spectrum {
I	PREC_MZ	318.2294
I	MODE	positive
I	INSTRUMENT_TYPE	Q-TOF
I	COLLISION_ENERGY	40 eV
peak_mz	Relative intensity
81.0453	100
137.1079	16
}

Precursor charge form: [M+H]+. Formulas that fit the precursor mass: C17H27N5O (+1.8 ppm), C14H28FN5O2 (-1.8 ppm), C15H32N3O2P (-3.4 ppm), C16H32ClN3O (-4.0 ppm), C14H31N5OS (-8.9 ppm); 8 CHNOPSFCl formulas within 10 ppm. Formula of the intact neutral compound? C17H27N5O. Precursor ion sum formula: C17H28N5O+. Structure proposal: N(Cc1cnn(C(C)(C)C)c1)C1CCCOC1c1cnn(C)c1. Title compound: (2R,3S)-N-[(1-tert-butyl-1H-pyrazol-4-yl)methyl]-2-(1-methyl-1H-pyrazol-4-yl)oxan-3-amine.
